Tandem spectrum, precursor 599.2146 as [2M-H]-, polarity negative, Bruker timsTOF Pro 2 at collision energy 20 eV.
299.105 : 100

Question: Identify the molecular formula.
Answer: C16H16N2O4
Question: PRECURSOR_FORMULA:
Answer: C32H31N4O8-
Question: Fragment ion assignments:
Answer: 299.105 C16H15N2O4-
